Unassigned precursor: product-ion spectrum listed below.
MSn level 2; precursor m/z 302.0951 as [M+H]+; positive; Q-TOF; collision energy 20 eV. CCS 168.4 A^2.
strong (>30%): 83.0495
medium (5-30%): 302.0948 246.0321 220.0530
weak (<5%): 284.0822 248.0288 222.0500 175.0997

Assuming [M+H]+, what neutral mass results? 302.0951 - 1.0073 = 301.0878 Da.
formula_candidates=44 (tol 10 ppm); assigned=C17H16ClNO2; error=+2.9 ppm; rdbe=10
Subformula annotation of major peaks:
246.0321 C13H9ClNO2+, loss of C4H8
220.0530 C12H11ClNO+, loss of C5H6O
83.0495 C5H7O+, loss of C12H10ClNO
Each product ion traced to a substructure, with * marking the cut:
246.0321 *C(=O)Nc1ccccc1Oc1ccccc1Cl
220.0530 *Nc1ccccc1Oc1ccccc1Cl
83.0495 *C(=O)C1CC1C
Which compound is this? N-[2-(2-chlorophenoxy)phenyl]-2-methylcyclopropane-1-carboxamide, C17H16ClNO2, SMILES CC1CC1C(=O)Nc1ccccc1Oc1ccccc1Cl.
Stereochemistry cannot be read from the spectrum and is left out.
